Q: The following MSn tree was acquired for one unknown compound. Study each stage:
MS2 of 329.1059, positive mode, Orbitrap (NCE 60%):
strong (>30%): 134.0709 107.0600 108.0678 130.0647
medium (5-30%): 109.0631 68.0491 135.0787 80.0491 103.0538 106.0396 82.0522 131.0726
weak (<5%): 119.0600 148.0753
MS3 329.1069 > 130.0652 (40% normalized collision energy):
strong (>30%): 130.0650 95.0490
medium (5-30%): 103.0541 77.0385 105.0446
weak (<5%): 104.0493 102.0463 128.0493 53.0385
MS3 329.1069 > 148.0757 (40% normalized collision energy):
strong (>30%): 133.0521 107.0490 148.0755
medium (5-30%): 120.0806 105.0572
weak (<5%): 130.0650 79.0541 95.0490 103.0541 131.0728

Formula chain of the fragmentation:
C16H17N4O2S+ -(C7H9N3O2S)-> C9H8N+
adduct	[M+H]+
formula	C16H16N4O2S
smiles	Cn1ccc2cccc(S(=O)(=O)Nc3cnc(C4CC4)nc3)c21
